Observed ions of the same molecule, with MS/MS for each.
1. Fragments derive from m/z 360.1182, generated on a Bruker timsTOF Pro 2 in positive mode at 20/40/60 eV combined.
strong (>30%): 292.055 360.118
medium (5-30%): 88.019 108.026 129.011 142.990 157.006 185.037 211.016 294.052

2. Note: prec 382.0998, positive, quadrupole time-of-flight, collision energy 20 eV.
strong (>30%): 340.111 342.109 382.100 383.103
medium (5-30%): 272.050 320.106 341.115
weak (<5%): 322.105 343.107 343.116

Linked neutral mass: 359.1109 from 360.1182 as [M+H]+, 359.1106 from 382.0998 as [M+Na]+
Suggest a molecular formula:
C17H20ClF2NO3
Product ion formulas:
from the [M+H]+ precursor, 292.055 C12H13ClF2NO3+, 211.016 C10H8ClO3+, 185.037 C9H10ClO2+, 157.006 C7H6ClO2+, 88.019 C3H3FNO+
Structure, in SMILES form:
c1c(C(=O)N(CC(F)F)CC2CCC2)cc(Cl)c2c1OCCCO2
